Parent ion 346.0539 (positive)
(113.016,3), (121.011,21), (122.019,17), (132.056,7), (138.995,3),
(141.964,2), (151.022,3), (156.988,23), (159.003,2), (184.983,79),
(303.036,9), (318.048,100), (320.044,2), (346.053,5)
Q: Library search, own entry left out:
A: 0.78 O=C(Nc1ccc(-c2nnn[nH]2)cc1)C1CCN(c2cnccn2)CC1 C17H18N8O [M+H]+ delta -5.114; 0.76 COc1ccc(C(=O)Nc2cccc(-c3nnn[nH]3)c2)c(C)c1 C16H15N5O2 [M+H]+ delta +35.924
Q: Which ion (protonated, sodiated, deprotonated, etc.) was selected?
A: [M+H]+
Q: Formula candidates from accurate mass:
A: C15H14F3NOS2 (-0.8 ppm), C15H12ClN5OS (+4.4 ppm), C11H8N9O3P (-6.2 ppm), C7H15F4N3O4S2 (+7.6 ppm); 105 CHNOPSFCl formulas within 10 ppm
Q: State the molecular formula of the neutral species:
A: C15H12ClN5OS
Q: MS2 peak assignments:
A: 184.983 C8H6ClOS+, 156.988 C7H6ClS+, 151.022 C8H7OS+, 122.019 C7H6S+, 121.011 C7H5S+
Q: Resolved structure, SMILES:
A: CSc1ccc(Cl)c(C(=O)Nc2ccc(-c3nnn[nH]3)cc2)c1
Q: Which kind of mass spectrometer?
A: Bruker timsTOF Pro 2
Q: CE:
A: stepped 20/40/60 eV
